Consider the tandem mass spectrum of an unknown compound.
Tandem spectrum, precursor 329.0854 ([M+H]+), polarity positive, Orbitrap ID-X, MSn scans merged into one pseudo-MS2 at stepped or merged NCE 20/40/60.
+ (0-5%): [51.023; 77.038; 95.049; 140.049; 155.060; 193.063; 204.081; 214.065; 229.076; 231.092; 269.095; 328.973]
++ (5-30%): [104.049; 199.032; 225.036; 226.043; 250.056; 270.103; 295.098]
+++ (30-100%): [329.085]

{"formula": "C19H12N4S", "groups": "nitrile; benzene ring; thiophene", "smiles": "N#Cc1sc2nnc(-c3ccccc3)c(-c3ccccc3)c2c1N"}
